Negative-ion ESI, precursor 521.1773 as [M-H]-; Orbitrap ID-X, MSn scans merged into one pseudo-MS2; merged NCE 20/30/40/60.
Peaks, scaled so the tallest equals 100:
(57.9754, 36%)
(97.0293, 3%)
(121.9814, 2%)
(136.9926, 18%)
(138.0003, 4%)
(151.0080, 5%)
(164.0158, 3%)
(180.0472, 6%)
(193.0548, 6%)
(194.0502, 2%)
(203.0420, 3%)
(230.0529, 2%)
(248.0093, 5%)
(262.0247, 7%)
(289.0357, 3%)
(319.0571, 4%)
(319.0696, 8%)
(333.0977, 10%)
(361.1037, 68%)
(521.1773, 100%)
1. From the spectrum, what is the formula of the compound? C23H28F2N6O4S
2. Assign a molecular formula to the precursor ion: C23H27F2N6O4S-
3. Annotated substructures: alcohol; thioether; benzene ring; pyrimidine; aryl fluoride
4. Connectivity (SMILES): CCCSc1nc(NC2CC2c2ccc(F)c(F)c2)c2nnn(C3CC(OCCO)C(O)C3O)c2n1
5. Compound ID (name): Ticagrelor
